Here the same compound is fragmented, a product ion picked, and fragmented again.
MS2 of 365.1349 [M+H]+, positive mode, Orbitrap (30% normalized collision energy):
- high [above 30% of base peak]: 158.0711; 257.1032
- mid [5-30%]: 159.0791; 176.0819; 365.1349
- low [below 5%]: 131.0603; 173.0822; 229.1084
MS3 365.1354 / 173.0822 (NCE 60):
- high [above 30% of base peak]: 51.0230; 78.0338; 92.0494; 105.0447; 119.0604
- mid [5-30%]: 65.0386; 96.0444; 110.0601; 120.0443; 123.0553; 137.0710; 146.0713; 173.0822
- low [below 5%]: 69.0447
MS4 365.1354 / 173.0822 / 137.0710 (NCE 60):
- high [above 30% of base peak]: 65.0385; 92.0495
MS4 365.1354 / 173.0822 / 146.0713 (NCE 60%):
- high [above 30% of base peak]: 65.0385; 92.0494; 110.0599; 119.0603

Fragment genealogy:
C18H17N6O3+, minus C9H8N2O3 gives C9H9N4+, minus CHN gives C8H8N3+
What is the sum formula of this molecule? C18H16N6O3. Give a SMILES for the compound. n1c(-c2ccco2)noc1CCC(=O)NCc1ccnc(-n2ccnc2)c1.
